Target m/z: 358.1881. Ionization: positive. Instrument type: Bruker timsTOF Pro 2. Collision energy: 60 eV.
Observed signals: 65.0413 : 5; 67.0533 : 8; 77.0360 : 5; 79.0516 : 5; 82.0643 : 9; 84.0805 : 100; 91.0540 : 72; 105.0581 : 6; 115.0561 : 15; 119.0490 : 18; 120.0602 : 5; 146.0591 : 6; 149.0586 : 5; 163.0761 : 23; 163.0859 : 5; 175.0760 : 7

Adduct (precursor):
[M+H]+
Which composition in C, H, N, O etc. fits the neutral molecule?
C18H23N5O3
2D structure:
O=C(NCCc1ccc2c(c1)OCCO2)c1cn(C2CCNCC2)nn1
